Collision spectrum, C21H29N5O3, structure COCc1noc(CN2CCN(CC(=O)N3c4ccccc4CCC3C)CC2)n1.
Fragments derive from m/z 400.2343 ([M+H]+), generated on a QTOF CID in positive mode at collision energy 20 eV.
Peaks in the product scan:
less abundant (5-30%): 111.0921 [C6H11N2+],186.0918 [C12H12NO+],286.1916 [C17H24N3O+]
abundant (above 30% of base peak): 225.1351 [C10H17N4O2+],400.2349 [C21H30N5O3+]
CCS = 200.7
